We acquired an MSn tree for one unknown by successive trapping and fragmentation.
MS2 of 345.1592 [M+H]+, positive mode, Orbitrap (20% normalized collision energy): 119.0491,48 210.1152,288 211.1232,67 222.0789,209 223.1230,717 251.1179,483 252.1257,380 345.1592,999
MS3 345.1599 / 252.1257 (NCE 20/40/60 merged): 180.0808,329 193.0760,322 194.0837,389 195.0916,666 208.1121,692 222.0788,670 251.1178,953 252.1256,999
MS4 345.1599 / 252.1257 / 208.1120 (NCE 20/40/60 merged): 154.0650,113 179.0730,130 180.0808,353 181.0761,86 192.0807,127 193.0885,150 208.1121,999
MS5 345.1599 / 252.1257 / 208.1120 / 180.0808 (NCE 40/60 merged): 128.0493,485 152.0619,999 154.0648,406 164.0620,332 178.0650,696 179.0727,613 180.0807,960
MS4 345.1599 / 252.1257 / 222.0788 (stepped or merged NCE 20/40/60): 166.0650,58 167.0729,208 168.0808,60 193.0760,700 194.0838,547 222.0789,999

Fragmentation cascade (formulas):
C22H21N2O2+, minus C6H5O gives C16H16N2O+, minus CH2NO gives C15H14N+, minus C2H4 gives C13H10N+
C22H21N2O2+, minus C6H5O gives C16H16N2O+, minus C2H6 gives C14H10N2O+
Formula: C22H20N2O2
Smiles: CCn1c2ccccc2c2cc(NC(=O)COc3ccccc3)ccc21
Name: N-(9-ethyl-9H-carbazol-3-yl)-2-phenoxyacetamide
